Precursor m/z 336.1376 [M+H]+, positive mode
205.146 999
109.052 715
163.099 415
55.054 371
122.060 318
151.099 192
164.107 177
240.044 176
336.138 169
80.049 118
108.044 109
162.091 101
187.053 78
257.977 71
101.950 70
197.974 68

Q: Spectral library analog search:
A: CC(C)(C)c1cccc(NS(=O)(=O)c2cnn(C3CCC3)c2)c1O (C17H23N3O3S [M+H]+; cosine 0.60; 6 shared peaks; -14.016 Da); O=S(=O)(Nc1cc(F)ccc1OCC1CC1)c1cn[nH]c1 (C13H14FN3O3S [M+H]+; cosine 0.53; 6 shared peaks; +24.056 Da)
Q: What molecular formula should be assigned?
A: C16H21N3O3S
Q: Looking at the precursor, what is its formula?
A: C16H22N3O3S+
Q: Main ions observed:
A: 151.099 C9H13NO+; 109.052 C6H7NO+; 55.054 C4H7+
Q: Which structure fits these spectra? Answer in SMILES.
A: CC(C)Oc1ccccc1NS(=O)(=O)c1ccnn1C1CCC1
Q: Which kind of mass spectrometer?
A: Orbitrap ID-X
Q: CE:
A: merged NCE 15/20/60
